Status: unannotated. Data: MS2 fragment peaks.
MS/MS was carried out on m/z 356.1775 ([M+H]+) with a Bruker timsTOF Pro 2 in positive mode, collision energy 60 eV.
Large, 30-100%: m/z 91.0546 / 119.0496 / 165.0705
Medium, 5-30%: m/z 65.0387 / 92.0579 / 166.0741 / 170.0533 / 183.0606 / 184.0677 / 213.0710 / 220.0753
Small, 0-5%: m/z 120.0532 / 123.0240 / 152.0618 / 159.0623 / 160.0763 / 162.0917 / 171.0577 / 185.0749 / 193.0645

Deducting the [M+H]+ adduct from the precursor gives 356.1775 - 1.0073 = 355.1702 Da.
Mass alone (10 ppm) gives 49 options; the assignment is C20H22FN3O2, error +1.7 ppm, RDBE 11.
Fragment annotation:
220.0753 C15H10NO+, loss of C5H13FN2O
165.0705 C10H10FO+, loss of C10H13N3O
119.0496 C8H7O+, loss of C12H16FN3O
91.0546 C7H7+, loss of C13H16FN3O2; benzyl/tropylium
Possible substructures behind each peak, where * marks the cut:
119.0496 *Cc1cccc(C(*)=O)c1
91.0546 *Cc1cccc(*)c1
Assigned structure c1(C(=O)N2CCNC(=O)C2c2ccccc2F)cccc(CN(C)C)c1; molecular formula C20H22FN3O2.
Closely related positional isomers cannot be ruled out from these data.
